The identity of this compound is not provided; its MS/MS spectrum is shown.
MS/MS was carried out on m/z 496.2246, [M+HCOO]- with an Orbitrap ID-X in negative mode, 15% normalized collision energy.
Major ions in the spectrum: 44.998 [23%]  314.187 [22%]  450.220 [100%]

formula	C26H30FN3O3
smiles	O=C(NC(CN1CCCC1=O)c1ccccc1)C1CCCN(C(=O)Cc2ccc(F)cc2)C1
